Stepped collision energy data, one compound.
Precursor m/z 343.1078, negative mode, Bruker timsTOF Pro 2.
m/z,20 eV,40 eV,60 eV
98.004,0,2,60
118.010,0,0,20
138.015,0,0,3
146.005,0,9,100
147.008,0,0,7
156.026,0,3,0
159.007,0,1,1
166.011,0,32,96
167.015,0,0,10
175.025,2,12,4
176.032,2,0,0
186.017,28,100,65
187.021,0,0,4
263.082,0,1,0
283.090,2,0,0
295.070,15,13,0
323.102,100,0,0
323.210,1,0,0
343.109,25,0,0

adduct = [M-H]-
fragments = 323.102 C16H14F3N2O2-, 295.070 C14H10F3N2O2-, 186.017 C8H3F3NO-, 166.011 C8H2F2NO-, 118.010 C7HFN-
formula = C16H16F4N2O2
smiles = C1CC1C(=O)N1CCCC1C(=O)Nc1cc(C(F)(F)F)ccc1F
